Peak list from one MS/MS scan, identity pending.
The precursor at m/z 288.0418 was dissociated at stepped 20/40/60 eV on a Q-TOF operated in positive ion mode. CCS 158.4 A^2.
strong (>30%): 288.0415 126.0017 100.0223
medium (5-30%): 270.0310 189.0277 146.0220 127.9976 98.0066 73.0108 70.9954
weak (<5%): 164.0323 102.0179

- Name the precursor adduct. [M+H]+
- Chemical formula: C11H8F3N3OS
- Proposed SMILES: Cc1ncsc1C(=O)Nc1cc(C(F)(F)F)ccn1
- Title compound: 4-methyl-N-[4-(trifluoromethyl)pyridin-2-yl]-1,3-thiazole-5-carboxamide
